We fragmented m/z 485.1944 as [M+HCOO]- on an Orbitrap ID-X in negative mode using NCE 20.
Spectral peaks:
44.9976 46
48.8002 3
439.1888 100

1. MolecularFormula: C25H24N6O2
2. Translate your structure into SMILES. CCOc1cccc(CNC(=O)CCc2nnc3c4cc(-c5ccccc5)nn4ccn23)c1
